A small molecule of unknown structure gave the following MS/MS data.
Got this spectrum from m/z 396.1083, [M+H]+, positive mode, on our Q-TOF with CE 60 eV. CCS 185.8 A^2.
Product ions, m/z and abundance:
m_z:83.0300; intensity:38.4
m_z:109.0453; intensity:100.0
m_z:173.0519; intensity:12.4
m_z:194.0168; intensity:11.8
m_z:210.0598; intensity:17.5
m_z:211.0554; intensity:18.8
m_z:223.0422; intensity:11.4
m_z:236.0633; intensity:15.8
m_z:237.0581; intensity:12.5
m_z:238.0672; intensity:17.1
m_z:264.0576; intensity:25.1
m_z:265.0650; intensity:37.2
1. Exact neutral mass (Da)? 395.1005
2. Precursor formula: C17H14F4N5O2+
3. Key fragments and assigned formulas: 237.0581 C10H7F2N4O+, 223.0422 C9H5F2N4O+, 109.0453 C7H6F+
4. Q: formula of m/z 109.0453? C7H6F+
5. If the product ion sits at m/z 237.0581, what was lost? C7H7F2NO
6. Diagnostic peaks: 109.0453 = fluorobenzyl
7. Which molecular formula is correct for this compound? C17H13F4N5O2
8. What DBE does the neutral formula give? 12
9. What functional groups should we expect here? amide, methoxy, benzene ring, pyrazole, trifluoromethyl, aryl fluoride
10. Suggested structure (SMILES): COc1ccc(-n2ncc(C(=O)Nc3cccc(F)c3C)c2C(F)(F)F)nn1
